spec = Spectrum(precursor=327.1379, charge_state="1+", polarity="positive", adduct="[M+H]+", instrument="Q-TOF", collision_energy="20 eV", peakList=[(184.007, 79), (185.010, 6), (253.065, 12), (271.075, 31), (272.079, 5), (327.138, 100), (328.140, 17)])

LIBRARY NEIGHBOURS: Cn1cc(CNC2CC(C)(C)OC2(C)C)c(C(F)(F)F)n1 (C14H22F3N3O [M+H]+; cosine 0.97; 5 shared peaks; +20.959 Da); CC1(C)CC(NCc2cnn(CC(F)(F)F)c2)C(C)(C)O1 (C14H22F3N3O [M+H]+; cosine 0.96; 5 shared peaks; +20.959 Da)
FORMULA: C15H22N2O4S
FRAGMENTS: 271.075 C11H15N2O4S+; 253.065 C11H13N2O3S+; 184.007 C7H6NO3S+
SMILES: CC(C)COC1CCN(C(=O)c2ccc(S(N)(=O)=O)cc2)C1
NAME: 4-[3-(2-methylpropoxy)pyrrolidine-1-carbonyl]benzene-1-sulfonamide
